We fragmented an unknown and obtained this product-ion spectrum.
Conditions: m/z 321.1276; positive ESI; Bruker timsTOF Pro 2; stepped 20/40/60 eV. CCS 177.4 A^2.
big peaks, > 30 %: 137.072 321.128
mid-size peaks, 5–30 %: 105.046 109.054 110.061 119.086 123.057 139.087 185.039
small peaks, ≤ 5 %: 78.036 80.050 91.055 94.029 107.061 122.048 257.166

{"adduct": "[M+H]+", "formula": "C16H20N2O3S", "smiles": "COc1cc(CNS(=O)(=O)Cc2ccc(C)c(C)c2)ccn1"}
